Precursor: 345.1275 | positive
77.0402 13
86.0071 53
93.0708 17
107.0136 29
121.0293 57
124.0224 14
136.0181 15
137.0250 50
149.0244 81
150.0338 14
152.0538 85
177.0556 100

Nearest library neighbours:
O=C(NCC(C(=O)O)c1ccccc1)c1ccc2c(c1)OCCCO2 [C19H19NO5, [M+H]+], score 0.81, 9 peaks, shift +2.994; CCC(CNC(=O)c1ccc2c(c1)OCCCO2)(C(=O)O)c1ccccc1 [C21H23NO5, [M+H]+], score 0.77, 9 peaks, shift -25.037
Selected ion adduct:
[M+H]+
Candidate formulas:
C18H20N2O3S (+2.2 ppm), C10H25ClN6OS2 (-5.1 ppm), C20H18F2O3 (-6.3 ppm); 81 CHNOPSFCl formulas within 10 ppm
Give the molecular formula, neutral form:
C18H20N2O3S
Is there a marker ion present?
77.0402 = phenyl
Common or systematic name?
N-[1-(1,3-thiazol-2-yl)cyclopentyl]-3,4-dihydro-2H-1,5-benzodioxepine-7-carboxamide
Candidate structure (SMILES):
O=C(NC1(c2nccs2)CCCC1)c1ccc2c(c1)OCCCO2
Instrument:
Bruker timsTOF Pro 2
Collision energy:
60 eV
CCS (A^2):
183.4
